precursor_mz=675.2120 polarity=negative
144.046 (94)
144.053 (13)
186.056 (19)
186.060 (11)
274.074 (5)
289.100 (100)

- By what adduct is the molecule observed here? [2M-H]-
- Mass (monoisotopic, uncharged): 338.1089
- Elemental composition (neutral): C19H18N2O2S
- Which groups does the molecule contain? amide; thioether; benzene ring; pyridine
- Annotated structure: c1ccccc1C(CSC)NC(=O)c1cc2ccccc2c(=O)[nH]1
- Which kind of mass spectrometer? Bruker timsTOF Pro 2
- Which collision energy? 60 eV
- CCS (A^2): 250.9
